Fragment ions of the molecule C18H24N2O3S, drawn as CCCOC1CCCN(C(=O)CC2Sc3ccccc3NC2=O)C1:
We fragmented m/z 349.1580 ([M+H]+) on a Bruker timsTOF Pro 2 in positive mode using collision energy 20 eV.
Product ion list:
349.159 52
206.028 81
164.017 15
144.139 100
84.082 15
Collision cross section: 182.5
